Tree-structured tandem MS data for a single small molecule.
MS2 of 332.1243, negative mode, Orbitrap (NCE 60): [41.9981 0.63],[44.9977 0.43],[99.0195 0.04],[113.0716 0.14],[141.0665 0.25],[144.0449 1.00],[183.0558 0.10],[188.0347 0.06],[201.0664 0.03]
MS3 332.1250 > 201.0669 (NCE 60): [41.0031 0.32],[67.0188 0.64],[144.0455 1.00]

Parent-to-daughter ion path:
C16H18N3O5- -(C5H9NO3)-> C11H9N2O2-
1. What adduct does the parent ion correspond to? [M+HCOO]-
2. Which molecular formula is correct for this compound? C15H17N3O3
3. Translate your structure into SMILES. CC(C)NC(=O)CNC(=O)c1ccnc(-c2ccco2)c1
